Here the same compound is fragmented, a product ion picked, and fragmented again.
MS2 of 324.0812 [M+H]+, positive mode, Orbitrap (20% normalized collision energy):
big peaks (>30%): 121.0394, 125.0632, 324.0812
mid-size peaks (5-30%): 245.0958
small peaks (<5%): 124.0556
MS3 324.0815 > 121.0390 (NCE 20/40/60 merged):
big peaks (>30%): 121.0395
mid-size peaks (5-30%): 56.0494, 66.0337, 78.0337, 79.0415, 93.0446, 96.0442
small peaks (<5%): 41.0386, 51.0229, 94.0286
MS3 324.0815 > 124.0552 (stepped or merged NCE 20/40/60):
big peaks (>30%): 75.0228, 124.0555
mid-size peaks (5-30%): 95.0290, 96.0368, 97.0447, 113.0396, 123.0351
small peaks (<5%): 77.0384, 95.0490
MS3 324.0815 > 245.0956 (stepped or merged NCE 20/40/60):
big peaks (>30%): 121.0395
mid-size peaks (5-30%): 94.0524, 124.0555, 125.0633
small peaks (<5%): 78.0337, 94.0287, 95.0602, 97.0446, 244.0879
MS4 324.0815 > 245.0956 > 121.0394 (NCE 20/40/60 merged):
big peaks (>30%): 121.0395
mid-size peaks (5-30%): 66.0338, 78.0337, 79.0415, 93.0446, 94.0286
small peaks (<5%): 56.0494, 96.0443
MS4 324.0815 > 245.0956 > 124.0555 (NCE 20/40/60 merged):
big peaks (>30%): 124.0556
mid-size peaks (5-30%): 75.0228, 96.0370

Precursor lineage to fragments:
C14H15FN3O3S+ -(C8H10FNO2S)-> C6H5N2O+
C14H15FN3O3S+ -(C7H8N2O3S)-> C7H7FN+
C14H15FN3O3S+ -(CH3O2S)-> C13H12FN3O+ -(C7H7FN)-> C6H5N2O+
C14H15FN3O3S+ -(CH3O2S)-> C13H12FN3O+ -(C6H5N2O)-> C7H7FN+
{"formula": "C14H14FN3O3S", "smiles": "CS(=O)(=O)N(CC(=O)Nc1cccnc1)c1cccc(F)c1"}
